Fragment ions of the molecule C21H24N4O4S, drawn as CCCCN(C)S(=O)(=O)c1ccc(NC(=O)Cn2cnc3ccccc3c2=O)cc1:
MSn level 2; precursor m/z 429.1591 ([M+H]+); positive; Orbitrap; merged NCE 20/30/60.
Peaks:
86.0961 -- 3
105.0696 -- 7
129.0444 -- 23
130.0286 -- 5
147.0551 -- 13
156.0112 -- 4
159.0551 -- 49
177.0659 -- 14
187.0502 -- 100
279.1015 -- 3
429.1597 -- 9
